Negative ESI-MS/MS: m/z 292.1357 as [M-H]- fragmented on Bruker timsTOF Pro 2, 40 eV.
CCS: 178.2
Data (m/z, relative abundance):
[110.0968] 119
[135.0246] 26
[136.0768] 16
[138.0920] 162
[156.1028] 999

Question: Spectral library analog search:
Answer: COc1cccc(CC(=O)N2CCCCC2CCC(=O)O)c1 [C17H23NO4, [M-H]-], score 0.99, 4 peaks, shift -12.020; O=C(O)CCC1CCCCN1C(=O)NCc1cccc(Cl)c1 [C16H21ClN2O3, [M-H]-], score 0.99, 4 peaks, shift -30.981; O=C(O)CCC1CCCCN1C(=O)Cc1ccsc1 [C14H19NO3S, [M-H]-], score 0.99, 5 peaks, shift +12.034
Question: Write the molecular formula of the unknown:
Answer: C16H20FNO3
Question: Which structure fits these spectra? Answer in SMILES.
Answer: O=C(O)CCC1CCCCN1C(=O)Cc1ccc(F)cc1
